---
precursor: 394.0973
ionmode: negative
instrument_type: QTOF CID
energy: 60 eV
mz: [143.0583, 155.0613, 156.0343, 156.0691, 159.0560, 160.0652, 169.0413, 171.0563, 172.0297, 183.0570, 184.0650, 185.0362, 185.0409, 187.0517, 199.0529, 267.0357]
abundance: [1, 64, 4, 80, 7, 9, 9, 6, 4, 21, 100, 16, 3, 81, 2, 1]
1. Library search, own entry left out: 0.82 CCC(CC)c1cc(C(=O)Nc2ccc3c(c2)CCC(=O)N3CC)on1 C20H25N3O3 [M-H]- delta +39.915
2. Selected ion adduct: [M-H]-
3. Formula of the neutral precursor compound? C21H18ClN3O3
4. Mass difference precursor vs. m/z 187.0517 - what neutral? C11H10ClNO
5. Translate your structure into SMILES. Cc1cc(C(=O)Nc2ccc3c(c2)CCC(=O)N3Cc2ccc(Cl)cc2)on1
